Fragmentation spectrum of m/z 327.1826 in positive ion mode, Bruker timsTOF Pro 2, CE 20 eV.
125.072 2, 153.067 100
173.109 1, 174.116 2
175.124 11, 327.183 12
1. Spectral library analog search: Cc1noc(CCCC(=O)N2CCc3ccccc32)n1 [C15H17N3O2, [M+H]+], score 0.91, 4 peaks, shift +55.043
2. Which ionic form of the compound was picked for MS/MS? [M+H]+
3. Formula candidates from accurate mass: C10H24ClFN8O (+2.3 ppm), C18H22N4O2 (+3.2 ppm), C14H28ClFN2O3 (-5.9 ppm), C13H22F4N4O (+7.2 ppm), C12H27ClN4O4 (+9.9 ppm); 32 CHNOPSFCl formulas within 10 ppm
4. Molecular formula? C18H22N4O2
5. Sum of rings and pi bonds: 10
6. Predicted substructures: amide, aniline nitrogen, benzene ring
7. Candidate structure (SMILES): c1ccc2c(c1)N(C1CC1)CCN2C(=O)CCCc1nc(C)no1
